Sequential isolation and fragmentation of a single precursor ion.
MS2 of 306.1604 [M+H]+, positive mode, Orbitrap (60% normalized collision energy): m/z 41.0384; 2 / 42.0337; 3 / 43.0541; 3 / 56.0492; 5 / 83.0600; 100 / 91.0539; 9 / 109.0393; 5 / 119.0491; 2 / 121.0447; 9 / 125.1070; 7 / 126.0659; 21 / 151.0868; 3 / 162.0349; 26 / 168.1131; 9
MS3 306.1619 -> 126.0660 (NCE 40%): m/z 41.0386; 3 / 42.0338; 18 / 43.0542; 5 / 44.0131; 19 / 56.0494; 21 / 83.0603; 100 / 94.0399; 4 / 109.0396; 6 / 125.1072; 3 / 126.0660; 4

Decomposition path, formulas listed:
C16H21FN3O2+ -(C11H13FO)-> C5H8N3O+
formula	C16H20FN3O2
smiles	CC(C)c1cc(C(=O)NC(CO)c2ccc(F)cc2)n(C)n1
